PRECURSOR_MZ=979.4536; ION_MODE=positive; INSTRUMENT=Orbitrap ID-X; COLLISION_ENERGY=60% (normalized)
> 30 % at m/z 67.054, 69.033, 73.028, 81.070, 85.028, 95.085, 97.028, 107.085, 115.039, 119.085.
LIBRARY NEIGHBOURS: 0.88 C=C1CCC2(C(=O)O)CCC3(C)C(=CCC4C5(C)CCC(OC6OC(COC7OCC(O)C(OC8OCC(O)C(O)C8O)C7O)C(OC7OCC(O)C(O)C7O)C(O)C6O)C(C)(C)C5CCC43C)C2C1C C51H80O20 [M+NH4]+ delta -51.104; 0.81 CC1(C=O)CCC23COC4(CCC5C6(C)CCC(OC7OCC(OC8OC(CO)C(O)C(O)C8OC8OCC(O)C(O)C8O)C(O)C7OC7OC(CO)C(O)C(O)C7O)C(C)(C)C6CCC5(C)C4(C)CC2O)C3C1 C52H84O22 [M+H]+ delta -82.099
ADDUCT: [M+H]+
NEUTRAL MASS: 978.4494
FORMULA: C46H74O20S
FRAGMENTS: 97.028 C5H5O2+, 95.085 C7H11+, 85.028 C4H5O2+, 73.028 C3H5O2+, 69.033 C4H5O+
RDBE: 10
CLASS: Prenol lipids
NP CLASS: Terpenoids; Triterpenoids
SMILES: CC12CCC3C(C)(C)C(OC4OCC(O)C(OC5OC(COS(=O)(=O)O)C(O)C(O)C5O)C4OC4OC(CO)C(O)C4O)CCC3(C)C1CCC1C3C4(CC12CO4)OCC(C=C(C)C)C3(C)O
NAME: Bacopaside I
REPORTED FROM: Bacopa monnieri, Bacopa crenata
